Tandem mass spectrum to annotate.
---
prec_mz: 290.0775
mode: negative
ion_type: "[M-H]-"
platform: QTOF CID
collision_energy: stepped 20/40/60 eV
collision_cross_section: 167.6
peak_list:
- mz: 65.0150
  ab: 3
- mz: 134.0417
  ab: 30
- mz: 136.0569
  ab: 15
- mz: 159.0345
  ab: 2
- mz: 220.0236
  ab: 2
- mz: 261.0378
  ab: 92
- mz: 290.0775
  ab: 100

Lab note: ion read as [M-H]-, so M = 290.0775 + 1.0073 = 291.0848 Da.
Accurate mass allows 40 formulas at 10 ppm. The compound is C14H14FN3OS (+2.1 ppm, 9 rings plus double bonds).
Which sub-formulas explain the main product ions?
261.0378 C12H8FN3OS-, loss of C2H5
136.0569 C8H7FN-, loss of C6H6N2OS
134.0417 C8H5FN-, loss of C6H8N2OS
Hence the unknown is CCNc1nc(C(=O)N2CCc3c(F)cccc32)cs1, corresponding to C14H14FN3OS.
